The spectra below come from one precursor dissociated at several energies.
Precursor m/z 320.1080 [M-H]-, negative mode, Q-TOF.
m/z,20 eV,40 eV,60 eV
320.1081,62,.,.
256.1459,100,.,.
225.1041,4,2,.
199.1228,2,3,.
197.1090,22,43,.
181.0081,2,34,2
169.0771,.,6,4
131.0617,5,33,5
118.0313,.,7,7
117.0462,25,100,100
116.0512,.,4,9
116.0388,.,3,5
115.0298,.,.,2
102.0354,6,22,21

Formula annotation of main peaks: 181.0081 C7H5N2O2S-; 102.0354 C7H4N-
Formula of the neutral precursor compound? C15H19N3O3S
SMILES: c1cc(C#N)ccc1S(=O)(=O)NC1(C(=O)NC)CCCCC1
